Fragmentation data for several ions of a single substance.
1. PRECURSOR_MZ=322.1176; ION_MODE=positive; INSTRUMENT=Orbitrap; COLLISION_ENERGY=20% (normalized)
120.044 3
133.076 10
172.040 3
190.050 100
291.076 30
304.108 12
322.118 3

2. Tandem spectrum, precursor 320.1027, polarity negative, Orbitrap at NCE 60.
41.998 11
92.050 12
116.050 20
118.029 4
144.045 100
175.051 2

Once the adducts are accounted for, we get 321.1103 from 322.1176 as [M+H]+; 321.1100 from 320.1027 as [M-H]-.
FORMULA	C18H15N3O3
FRAGMENTS	from the [M-H]- precursor, 144.045 C9H6NO-, 118.029 C7H4NO-, 116.050 C8H6N-, 92.050 C6H6N-, 41.998 CNO-
SMILES	CNC(=O)c1cccc(NC(=O)c2cc3ccccc3[nH]c2=O)c1
